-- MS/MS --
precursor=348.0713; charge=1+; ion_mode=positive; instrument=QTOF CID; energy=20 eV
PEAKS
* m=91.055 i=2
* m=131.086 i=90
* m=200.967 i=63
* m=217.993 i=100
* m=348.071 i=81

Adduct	[M+H]+
Neutral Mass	347.0633
Formula	C16H18BrN3O
Fragments	217.993 C6H9BrN3O+, 200.967 C6H6BrN2O+, 131.086 C10H11+
Smiles	N(C(=O)c1[nH]nc(CC)c1Br)C1CCc2ccccc2C1
